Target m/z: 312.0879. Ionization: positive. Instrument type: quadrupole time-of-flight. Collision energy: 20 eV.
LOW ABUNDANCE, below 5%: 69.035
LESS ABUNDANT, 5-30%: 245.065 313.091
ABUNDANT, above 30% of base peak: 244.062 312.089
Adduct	[M+H]+
Neutral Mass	311.0803
Formula	C12H16F3NO3S
Fragments	244.062 C8H13F3NO2S+
Groups	amide, sulfone, pyrrolidine, trifluoromethyl
Smiles	O=C(C1CC1)N1CC2C(C(F)(F)F)(CCCS2(=O)=O)C1
